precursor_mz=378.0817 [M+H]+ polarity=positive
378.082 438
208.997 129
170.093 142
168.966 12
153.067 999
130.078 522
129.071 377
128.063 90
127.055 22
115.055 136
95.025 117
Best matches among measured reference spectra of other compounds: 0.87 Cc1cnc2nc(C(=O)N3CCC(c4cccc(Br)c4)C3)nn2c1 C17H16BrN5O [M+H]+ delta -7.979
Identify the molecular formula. C17H20BrN3O2
Please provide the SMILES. COCCn1ccc(C(=O)NC2CC(c3ccc(Br)cc3)C2)n1
Common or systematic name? 1-(2-methoxyethyl)-N-[(1r,3r)-3-(4-bromophenyl)cyclobutyl]-1H-pyrazole-3-carboxamide
MS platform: Bruker timsTOF Pro 2
Which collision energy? 20/40/60 eV combined
CCS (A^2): 193.5
